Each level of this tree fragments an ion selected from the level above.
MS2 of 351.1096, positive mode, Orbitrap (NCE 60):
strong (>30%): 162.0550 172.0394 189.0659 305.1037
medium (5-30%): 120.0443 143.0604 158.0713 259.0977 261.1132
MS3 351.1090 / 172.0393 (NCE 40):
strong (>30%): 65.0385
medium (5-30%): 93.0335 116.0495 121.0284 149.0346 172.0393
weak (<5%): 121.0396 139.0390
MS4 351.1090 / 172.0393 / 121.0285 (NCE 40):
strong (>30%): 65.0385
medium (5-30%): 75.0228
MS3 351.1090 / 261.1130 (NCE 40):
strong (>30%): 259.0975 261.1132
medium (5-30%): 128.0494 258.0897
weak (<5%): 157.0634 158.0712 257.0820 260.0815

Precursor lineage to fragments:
C18H15N4O4+, minus C2H2O4 gives C16H13N4+
Question: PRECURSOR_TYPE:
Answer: [M+H]+
Question: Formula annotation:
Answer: C18H14N4O4
Question: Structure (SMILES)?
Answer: O=C(O)c1ccc(Nc2ccnc(Nc3cccc(C(=O)O)c3)n2)cc1
